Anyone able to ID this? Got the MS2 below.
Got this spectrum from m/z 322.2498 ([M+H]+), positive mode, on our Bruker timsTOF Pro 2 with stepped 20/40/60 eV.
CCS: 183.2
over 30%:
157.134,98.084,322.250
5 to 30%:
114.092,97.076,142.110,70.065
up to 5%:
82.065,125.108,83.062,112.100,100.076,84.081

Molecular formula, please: C18H31N3O2. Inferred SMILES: COCCN1CCN(CC(=O)N(C2=CCCCC2)C2CC2)CC1.
